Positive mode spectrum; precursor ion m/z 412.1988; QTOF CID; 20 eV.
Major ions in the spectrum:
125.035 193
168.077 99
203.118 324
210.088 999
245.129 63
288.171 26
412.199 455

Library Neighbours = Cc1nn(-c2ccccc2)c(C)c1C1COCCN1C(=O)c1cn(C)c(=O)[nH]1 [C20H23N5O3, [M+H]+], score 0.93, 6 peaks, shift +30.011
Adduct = [M+H]+
Formula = C21H25N5O4
Precursor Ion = C21H26N5O4+
Fragments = 245.129 C14H17N2O2+; 210.088 C9H12N3O3+; 203.118 C12H15N2O+; 168.077 C7H10N3O2+; 125.035 C5H5N2O2+
Smiles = COc1cccc(-n2nc(C)c(C3COCCN3C(=O)c3cn(C)c(=O)[nH]3)c2C)c1
